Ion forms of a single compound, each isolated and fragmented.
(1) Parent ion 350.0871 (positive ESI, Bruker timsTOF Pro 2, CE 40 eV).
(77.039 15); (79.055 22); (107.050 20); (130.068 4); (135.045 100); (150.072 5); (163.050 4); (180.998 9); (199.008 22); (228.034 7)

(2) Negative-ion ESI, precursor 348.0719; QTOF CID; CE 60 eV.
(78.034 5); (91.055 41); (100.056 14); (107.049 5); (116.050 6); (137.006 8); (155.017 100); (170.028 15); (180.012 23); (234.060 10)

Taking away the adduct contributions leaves 349.0798 from 350.0871 as [M+H]+; 349.0792 from 348.0719 as [M-H]-.
State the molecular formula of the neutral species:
C14H17F2NO5S
For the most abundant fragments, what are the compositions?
from the [M+H]+ precursor, 107.050 C7H7O+, 77.039 C3H6FO+
Which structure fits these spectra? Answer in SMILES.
Cc1c(C(=O)O)cccc1S(=O)(=O)N1CCC(F)(F)C(CO)C1
Identity:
3-{[4,4-difluoro-3-(hydroxymethyl)piperidin-1-yl]sulfonyl}-2-methylbenzoic acid
